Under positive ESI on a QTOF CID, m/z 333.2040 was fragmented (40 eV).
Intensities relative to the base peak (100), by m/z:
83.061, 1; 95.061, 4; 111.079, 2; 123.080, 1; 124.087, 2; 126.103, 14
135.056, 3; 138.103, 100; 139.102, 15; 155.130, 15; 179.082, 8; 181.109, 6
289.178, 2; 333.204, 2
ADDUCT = [M+H]+
FORMULA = C16H24N6O2
SMILES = N(Cc1cnc(N(C)C)n1C)C(=O)c1n[nH]c2c1CC(C)OC2C
